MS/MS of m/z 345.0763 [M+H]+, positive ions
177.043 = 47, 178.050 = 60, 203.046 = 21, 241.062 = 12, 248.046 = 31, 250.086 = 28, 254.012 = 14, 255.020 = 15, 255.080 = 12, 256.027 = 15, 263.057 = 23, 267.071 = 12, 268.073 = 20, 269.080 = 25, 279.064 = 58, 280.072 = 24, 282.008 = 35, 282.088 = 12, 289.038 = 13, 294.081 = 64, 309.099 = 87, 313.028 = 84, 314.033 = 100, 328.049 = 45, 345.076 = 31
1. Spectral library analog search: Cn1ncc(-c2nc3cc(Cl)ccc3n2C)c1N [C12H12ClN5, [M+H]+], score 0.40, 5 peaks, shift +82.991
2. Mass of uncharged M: 344.0676
3. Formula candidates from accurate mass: C14H17F5S2 (-0.5 ppm), C14H18ClN2O4P (-0.7 ppm), C11H10F2N6O5 (+2.8 ppm), C16H13ClN4O3 (+4.1 ppm), C10H12N6O8 (-7.7 ppm); 116 CHNOPSFCl formulas within 10 ppm
4. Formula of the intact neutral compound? C16H13ClN4O3
5. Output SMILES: COC(=O)c1ccc2c(=O)[nH]c(C(Cl)=Cc3cnn(C)c3)nc2c1
6. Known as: methyl 2-[1-chloro-2-(1-methyl-1H-pyrazol-4-yl)ethenyl]-4-oxo-3,4-dihydroquinazoline-7-carboxylate
7. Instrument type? Bruker timsTOF Pro 2
8. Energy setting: 40 eV
9. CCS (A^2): 181.5
